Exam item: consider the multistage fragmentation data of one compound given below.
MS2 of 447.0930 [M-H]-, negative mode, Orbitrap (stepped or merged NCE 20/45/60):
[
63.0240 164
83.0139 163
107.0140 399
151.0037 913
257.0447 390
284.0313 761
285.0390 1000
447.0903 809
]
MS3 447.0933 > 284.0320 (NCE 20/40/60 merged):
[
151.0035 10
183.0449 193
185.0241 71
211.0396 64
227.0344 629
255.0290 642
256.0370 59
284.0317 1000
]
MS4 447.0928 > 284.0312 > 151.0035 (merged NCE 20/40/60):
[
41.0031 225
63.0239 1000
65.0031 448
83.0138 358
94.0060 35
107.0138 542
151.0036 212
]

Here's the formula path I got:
C21H19O11- -(C6H11O5)-> C15H8O6-
Q: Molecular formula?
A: C21H20O11
Q: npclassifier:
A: Shikimates and Phenylpropanoids > Flavonoids
Q: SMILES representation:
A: O=c1c(OC2OC(CO)C(O)C(O)C2O)c(-c2ccc(O)cc2)oc2cc(O)cc(O)c12
Q: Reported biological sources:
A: Camellia sinensis, Phaseolus vulgaris, Ginkgo biloba, among others
